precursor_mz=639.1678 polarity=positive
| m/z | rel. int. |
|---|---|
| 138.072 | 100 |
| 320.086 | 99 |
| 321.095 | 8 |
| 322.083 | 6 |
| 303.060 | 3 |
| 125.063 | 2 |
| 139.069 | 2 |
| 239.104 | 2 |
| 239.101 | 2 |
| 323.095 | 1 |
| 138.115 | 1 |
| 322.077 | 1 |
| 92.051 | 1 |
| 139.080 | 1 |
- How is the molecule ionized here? [2M+H]+
- Neutral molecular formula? C15H14FN3O2S
- Assign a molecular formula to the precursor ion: C30H29F2N6O4S2+
- 2D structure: CN(CC1=Nc2ccccc2S(=O)(=O)N1)c1ccc(F)cc1
- Instrument: Bruker timsTOF Pro 2
- Energy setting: 40 eV
- Collision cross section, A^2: 243.9
